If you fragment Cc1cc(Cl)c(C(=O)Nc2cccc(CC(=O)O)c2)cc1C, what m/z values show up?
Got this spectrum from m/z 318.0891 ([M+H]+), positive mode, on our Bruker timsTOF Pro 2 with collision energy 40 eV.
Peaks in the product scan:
strong (>30%): 132.045 167.027 236.108
medium (5-30%): 103.056 139.032 222.091
weak (<5%): 77.040 104.050 208.113 272.084
